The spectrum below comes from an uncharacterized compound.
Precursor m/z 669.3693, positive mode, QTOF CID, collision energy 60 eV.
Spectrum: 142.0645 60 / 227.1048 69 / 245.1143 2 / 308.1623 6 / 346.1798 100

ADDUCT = [2M+Na]+
FORMULA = C18H26FNO3
SMILES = FC1CC(CO)N(C(=O)c2cc(C(C)C)cc(C(C)C)c2O)C1
